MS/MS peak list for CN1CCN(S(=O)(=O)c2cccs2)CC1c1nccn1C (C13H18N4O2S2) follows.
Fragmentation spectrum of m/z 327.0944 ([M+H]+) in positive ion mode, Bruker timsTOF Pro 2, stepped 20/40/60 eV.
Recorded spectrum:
peak_mz Relative assignment
82.0532 0.06 C4H6N2+
83.0611 0.68 C4H7N2+
96.0688 0.03 C5H8N2+
97.0767 0.88 C5H9N2+
98.0842 0.28 C5H10N2+
136.0879 0.02 C7H10N3+
245.0422 1.00 C9H13N2O2S2+
327.0952 0.61 C13H19N4O2S2+
CCS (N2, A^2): 166.8
